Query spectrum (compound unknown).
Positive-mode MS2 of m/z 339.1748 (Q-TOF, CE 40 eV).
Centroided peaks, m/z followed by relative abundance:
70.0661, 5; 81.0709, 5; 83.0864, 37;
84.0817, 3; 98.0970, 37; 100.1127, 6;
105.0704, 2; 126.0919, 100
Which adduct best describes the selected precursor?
[M+H]+
Proposed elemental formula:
C17H26N2O3S
Proposed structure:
O=C(NCCS(=O)(=O)CCc1ccccc1)N1CCCCCC1
